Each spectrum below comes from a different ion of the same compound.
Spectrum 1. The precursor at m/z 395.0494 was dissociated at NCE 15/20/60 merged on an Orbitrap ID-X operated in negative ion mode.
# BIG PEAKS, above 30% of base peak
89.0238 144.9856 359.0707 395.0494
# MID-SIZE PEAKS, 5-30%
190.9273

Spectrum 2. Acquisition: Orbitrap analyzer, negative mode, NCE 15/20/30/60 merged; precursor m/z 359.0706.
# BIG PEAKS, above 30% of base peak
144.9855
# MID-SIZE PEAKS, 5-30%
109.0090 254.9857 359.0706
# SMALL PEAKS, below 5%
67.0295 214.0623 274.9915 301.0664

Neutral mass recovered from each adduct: 360.0800 from 395.0494 as [M+Cl]-; 360.0779 from 359.0706 as [M-H]-.
- Formula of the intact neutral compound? C17H14ClFN4O2
- Annotate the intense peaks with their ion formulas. from the [M-H]- precursor, 214.0623 C11H8N3O2-, 109.0090 C6H2FO-, 67.0295 C3H3N2-
- Please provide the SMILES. O=C(COc1ccc(F)cc1Cl)NCc1ccc(-n2ccnc2)nc1
